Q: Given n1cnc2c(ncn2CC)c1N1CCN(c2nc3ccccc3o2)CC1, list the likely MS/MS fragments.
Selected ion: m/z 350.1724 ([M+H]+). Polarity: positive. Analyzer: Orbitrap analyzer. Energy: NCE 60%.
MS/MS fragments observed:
44.049 4
70.065 3
134.060 6
135.066 9
147.066 4
161.071 28
162.077 62
187.086 3
188.093 24
190.108 100
216.124 53
217.120 3
